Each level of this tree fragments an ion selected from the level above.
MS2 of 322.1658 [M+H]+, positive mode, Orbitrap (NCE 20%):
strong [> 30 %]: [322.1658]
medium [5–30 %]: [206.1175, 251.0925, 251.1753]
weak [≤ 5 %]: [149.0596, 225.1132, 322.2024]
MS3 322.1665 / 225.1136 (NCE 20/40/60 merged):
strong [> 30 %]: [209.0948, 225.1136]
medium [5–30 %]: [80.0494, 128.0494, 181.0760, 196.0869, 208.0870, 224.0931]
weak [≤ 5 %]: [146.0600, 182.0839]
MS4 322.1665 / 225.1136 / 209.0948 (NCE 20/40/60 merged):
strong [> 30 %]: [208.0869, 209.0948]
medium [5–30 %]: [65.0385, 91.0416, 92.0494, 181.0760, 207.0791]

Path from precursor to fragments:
C18H20N5O+, minus C5H7NO gives C13H13N4+, minus H2N gives C13H11N3+
- State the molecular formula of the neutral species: C18H19N5O
- Propose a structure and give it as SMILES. O=C(NCc1ccc(-n2cnc3ccccc32)nc1)NC1CCC1
- Identify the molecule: 1-{[6-(1H-1,3-benzodiazol-1-yl)pyridin-3-yl]methyl}-3-cyclobutylurea
